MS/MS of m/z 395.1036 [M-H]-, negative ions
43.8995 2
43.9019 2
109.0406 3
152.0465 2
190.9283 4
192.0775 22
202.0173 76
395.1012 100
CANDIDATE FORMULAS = C13H22Cl2F4N4O (+0.5 ppm), C19H17ClN6O2 (+1.8 ppm), C18H25N2O2PS2 (+3.5 ppm), C21H23ClF2OS (-4.4 ppm); 99 CHNOPSFCl formulas within 5 ppm
FORMULA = C19H17ClN6O2
FRAGMENTS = 202.0173 C10H5ClN3-, 192.0775 C9H10N3O2-
SMILES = c1(-c2ccn(CC(C)NC(=O)c3cc(C(C)=O)n[nH]3)n2)ccc(C#N)c(Cl)c1
INSTRUMENT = Orbitrap ID-X
COLLISION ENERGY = 20% (normalized)
